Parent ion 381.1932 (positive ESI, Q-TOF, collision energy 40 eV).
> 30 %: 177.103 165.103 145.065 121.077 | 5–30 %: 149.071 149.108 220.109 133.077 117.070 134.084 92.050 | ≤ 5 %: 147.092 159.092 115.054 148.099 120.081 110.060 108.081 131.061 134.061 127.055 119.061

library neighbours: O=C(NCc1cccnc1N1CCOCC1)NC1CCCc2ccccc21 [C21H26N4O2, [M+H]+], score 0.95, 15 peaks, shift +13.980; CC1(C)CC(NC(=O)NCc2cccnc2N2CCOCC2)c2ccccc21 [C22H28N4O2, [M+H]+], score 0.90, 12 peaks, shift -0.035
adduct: [M+H]+
formula: C21H24N4O3
fragments: 220.109 C11H14N3O2+; 177.103 C10H13N2O+; 165.103 C9H13N2O+; 149.108 C9H13N2+; 149.071 C8H9N2O+; 145.065 C10H9O+; 133.077 C8H9N2+; 121.077 C7H9N2+
smiles: CC(NC(=O)NCc1cccnc1N1CCOCC1)c1cc2ccccc2o1
